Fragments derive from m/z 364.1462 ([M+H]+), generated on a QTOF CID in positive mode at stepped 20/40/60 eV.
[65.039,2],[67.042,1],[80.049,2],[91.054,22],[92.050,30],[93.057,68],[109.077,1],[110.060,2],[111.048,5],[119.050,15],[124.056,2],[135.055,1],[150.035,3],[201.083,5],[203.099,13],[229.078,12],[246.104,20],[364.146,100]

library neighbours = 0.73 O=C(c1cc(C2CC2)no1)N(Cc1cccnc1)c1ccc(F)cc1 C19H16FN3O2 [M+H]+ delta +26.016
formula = C21H18FN3O2
diagnostic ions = 91.054 = benzyl/tropylium
smiles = O=C(NC1COc2ccccc21)N(Cc1cccnc1)c1ccc(F)cc1
